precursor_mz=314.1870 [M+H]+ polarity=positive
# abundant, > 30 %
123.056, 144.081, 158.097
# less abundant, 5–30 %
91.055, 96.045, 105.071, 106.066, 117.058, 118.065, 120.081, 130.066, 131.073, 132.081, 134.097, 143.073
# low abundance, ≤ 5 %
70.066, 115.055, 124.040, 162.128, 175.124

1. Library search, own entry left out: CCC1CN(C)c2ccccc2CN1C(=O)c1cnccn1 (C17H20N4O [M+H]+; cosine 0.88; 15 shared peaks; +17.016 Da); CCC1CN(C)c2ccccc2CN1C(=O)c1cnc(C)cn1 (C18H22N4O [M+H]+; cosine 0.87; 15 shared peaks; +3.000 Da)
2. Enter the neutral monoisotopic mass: 313.1790
3. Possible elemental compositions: C9H25FN7O2P (+1.9 ppm), C18H23N3O2 (+2.2 ppm), C11H20FN9O (+7.1 ppm); 25 CHNOPSFCl formulas within 10 ppm
4. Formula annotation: C18H23N3O2
5. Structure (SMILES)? c12ccccc1CN(C(=O)Cc1cc(C)on1)C(CC)CN2C
6. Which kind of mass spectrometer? Bruker timsTOF Pro 2
7. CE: 60 eV
8. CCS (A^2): 171.2
